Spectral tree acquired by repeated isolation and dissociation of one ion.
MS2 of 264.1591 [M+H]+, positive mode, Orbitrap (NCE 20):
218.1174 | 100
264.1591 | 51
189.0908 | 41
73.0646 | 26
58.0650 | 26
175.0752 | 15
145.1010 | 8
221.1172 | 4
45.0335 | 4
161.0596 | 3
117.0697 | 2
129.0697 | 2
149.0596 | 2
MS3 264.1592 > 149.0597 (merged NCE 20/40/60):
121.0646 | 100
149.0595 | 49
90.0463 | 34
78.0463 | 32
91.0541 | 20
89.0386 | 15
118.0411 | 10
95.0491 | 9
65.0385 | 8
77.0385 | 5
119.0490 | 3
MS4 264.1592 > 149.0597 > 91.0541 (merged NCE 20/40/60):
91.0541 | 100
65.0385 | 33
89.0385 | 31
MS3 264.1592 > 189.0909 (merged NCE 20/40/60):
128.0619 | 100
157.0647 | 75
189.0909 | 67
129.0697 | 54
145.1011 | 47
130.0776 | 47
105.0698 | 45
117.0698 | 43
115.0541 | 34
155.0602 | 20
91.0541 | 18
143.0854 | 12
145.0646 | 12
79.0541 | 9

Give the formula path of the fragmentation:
C15H22NO3+ -(C6H13NO)-> C9H9O2+ -(C2H2O2)-> C7H7+
C15H22NO3+ -(C3H9NO)-> C12H13O2+
Q: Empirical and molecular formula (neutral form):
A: C15H21NO3
Q: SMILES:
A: CCOC1CCNC(c2ccc(C(=O)OC)cc2)C1
